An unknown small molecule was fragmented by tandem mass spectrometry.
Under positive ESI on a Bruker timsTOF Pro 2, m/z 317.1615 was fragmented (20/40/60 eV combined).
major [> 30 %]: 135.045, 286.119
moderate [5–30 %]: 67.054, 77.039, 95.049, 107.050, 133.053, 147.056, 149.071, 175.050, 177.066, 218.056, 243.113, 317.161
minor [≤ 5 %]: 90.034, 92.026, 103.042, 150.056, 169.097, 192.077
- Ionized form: [M+H]+
- Which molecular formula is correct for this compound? C16H20N4O3
- SMILES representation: CNC(=O)C1CCCC1Nc1nnc(-c2ccc(OC)cc2)o1
- Compound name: 2-{[5-(4-methoxyphenyl)-1,3,4-oxadiazol-2-yl]amino}-N-methylcyclopentane-1-carboxamide
